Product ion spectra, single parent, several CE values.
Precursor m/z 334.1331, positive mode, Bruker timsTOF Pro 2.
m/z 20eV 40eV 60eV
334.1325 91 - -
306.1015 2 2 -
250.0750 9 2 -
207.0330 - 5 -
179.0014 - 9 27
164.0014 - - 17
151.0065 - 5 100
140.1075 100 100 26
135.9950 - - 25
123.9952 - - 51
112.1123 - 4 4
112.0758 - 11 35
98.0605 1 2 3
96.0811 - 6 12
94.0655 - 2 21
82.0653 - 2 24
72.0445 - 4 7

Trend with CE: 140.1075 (C8H14NO+) dominant early, 151.0065 (C7H4ClN2+) dominant late.
Adduct: [M+H]+
Fragments: 179.0014 C8H4ClN2O+, 151.0065 C7H4ClN2+, 140.1075 C8H14NO+, 135.9950 C7H3ClN+, 123.9952 C6H3ClN+, 112.0758 C6H10NO+, 96.0811 C6H10N+, 94.0655 C6H8N+
Formula: C17H20ClN3O2
Smiles: N#Cc1ccc(NC(=O)CCN2CCOCC3(CC3)C2)cc1Cl
